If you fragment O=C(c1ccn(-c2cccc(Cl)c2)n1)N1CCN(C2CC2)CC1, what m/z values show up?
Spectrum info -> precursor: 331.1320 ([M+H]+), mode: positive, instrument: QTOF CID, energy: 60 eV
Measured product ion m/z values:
111.000 ; intensité 10 "C6H4Cl+",
114.035 ; intensité 15,
115.042 ; intensité 19,
123.000 ; intensité 4,
141.045 ; intensité 14 "C9H5N2+",
142.053 ; intensité 100 "C9H6N2+",
143.037 ; intensité 2,
150.012 ; intensité 11,
170.048 ; intensité 5,
176.014 ; intensité 3,
204.033 ; intensité 4 "C10H7ClN3+",
205.017 ; intensité 70 "C10H6ClN2O+"
